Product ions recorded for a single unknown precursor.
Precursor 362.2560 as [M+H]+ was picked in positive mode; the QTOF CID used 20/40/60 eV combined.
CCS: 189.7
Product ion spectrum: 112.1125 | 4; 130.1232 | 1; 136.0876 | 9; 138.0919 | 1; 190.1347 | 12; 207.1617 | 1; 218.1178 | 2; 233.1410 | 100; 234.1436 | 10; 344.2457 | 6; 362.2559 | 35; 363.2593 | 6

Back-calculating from [M+H]+, 362.2560 - 1.0073 yields a neutral mass of 361.2487 Da.
The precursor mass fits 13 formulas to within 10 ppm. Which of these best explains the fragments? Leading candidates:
C17H36N3O3P -2.0 ppm, 75%
C19H31N5O2 +2.6 ppm, 90%
C19H39NOS2 +3.9 ppm, 75%
C18H35NO6 +6.3 ppm, 74%
C17H30F3N5 +9.4 ppm, 78%
In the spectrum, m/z 344.2457 is attributed to C19H30N5O+ from C19H31N5O2, which C17H30F3N5 cannot reproduce.
C19H31N5O2 (+2.6 ppm, RDBE 7) gives the best fit to the product ions.
Key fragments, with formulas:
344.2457 C19H30N5O+, loss of water (H2O)
233.1410 C12H17N4O+, loss of C7H15NO
190.1347 C11H16N3+, loss of C8H16N2O2
136.0876 C7H10N3+, loss of C12H22N2O2
112.1125 C7H14N+, loss of C12H18N4O2
Bond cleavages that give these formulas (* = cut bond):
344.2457 *C(C)(C)C1CCCN1C(=O)NC1CCN(c2cc(CC)ncn2)CC1
233.1410 *C(=O)NC1CCN(c2cc(CC)ncn2)CC1
190.1347 *C1CCN(c2cc(CC)ncn2)CC1
112.1125 *N1CCCC1C(*)(C)C
Formula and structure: C19H31N5O2; CCc1cc(N2CCC(NC(=O)N3CCCC3C(C)(C)O)CC2)ncn1
